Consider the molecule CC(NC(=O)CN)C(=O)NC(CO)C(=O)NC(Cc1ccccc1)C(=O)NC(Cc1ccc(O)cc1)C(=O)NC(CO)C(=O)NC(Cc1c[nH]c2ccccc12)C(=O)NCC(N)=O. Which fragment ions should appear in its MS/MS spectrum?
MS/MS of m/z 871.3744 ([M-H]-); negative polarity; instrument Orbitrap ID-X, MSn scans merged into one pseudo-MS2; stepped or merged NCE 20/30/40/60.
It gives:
M/Z       Height %  annotation
-----------------------------
300.998   100
99.020    46        C3H3N2O2-
169.073   45
144.078   42
130.062   35
183.088   34
187.083   33
113.036   31
95.025    25
73.041    21        C2H5N2O-
156.042   19
201.099   19
